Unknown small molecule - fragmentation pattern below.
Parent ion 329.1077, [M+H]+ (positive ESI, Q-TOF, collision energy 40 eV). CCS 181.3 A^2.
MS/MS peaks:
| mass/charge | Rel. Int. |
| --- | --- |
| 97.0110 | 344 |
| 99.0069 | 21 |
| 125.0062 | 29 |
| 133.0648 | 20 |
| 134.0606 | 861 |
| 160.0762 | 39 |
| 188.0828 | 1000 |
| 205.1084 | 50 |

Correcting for [M+H]+, the parent compound comes out at 329.1077 - 1.0073 = 328.1004 Da.
Q: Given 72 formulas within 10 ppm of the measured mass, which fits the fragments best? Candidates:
C13H17FN4O3S -0.4 ppm, 100%
C16H16N4O2S +3.1 ppm, 100%
C8H12F4N8O2 -4.6 ppm, 100%
Although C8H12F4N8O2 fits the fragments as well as C16H16N4O2S does, the formula is C16H16N4O2S (+3.1 ppm, RDBE 11).
Candidate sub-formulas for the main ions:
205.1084 C10H13N4O+, loss of C6H4OS
188.0828 C10H10N3O+, loss of C6H7NOS
97.0110 C5H5S+, loss of C11H12N4O2
Which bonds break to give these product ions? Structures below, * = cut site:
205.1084 *NCc1n[nH]c(-c2ccc(OC)cc2)n1
188.0828 *Cc1n[nH]c(-c2ccc(OC)cc2)n1
97.0110 *Cc1cccs1
Thus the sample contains N-{[5-(4-methoxyphenyl)-1H-1,2,4-triazol-3-yl]methyl}-2-(thiophen-2-yl)acetamide (C16H16N4O2S), drawn as COc1ccc(-c2nc(CNC(=O)Cc3cccs3)n[nH]2)cc1.
